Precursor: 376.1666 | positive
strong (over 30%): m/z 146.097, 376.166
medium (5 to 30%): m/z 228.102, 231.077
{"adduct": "[M+H]+", "neutral_mass": "375.1583", "candidate_formulas": "C10H24F2N7O4P (-0.6 ppm), C22H21N3O3 (+2.8 ppm), C14H22F5N3O3 (+3.2 ppm), C16H29ClF3NOS (-4.6 ppm), C17H19F2N7O (-6.9 ppm); 84 CHNOPSFCl formulas within 10 ppm", "formula": "C22H21N3O3", "fragments": "231.077 C12H11N2O3+, 228.102 C14H14NO2+, 146.097 C10H12N+", "smiles": "O=C1CN(C(=O)C2CC(=O)N(c3ccc4c(c3)CCC4)C2)c2ccccc2N1", "instrument": "Bruker timsTOF Pro 2", "collision_energy": "20 eV", "ccs": "194.3"}
